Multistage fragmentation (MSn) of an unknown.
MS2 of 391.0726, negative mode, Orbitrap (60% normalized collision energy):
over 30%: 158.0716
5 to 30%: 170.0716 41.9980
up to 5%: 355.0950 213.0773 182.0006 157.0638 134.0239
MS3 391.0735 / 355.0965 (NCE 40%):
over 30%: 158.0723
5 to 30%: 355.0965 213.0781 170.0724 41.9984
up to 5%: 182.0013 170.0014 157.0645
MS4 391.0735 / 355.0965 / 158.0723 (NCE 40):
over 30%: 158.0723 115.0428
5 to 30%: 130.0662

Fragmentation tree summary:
C18H17Cl2N4O2-, minus ClH gives C18H16ClN4O2-, minus C9H8ClNO2 gives C9H8N3-
Adduct: [M+Cl]-
Formula: C18H17ClN4O2
Smiles: COc1cc(Cl)cc(C(=O)NCCc2nc(-c3ccccc3)n[nH]2)c1
